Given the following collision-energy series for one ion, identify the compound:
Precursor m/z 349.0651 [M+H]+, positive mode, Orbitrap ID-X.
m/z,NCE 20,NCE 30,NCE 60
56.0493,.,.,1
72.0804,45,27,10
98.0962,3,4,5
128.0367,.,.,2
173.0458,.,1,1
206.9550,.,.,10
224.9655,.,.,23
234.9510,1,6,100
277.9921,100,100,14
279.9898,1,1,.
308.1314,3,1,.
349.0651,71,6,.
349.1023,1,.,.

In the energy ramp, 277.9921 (C11H9BrN3O+) starts as the base peak and 234.9510 (C9H4BrN2O+) ends as it.
Q: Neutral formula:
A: C15H17BrN4O
Q: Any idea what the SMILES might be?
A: n1ccnc2c(Br)cc(C(=O)NCCN3CCCC3)cc12
